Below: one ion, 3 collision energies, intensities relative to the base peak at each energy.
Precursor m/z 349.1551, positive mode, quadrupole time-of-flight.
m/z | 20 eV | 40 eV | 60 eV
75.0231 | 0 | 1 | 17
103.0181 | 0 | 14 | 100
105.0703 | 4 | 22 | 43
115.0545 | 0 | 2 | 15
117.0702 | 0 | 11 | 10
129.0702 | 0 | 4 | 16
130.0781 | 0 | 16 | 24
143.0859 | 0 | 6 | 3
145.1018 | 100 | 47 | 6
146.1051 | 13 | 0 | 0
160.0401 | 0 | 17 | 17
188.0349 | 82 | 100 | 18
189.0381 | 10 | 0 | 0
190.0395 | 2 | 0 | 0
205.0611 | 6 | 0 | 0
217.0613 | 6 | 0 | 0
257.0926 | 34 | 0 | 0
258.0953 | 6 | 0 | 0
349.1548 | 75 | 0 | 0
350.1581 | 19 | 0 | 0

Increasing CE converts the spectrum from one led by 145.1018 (C11H13+) to one led by 103.0181 (C7H3O+).
{"adduct": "[M+H]+", "formula": "C21H20N2O3", "smiles": "C1(=O)c2ccc(C(=O)N3CCCC3c3ccc(C)cc3)cc2C(=O)N1C"}
